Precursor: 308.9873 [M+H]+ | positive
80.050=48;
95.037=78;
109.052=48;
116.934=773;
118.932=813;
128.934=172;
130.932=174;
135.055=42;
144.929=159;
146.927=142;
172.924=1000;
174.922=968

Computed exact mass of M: 307.9797. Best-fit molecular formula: C12H9BrN2O3. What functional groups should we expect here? amide, pyridine, furan, aryl bromide. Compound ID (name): 1-(3-bromofuran-2-carbonyl)-1H,2H,3H-pyrido[2,3-b][1,4]oxazine. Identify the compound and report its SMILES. O=C(c1occc1Br)N1CCOc2ncccc21. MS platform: Bruker timsTOF Pro 2. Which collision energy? 60 eV. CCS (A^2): 156.5.
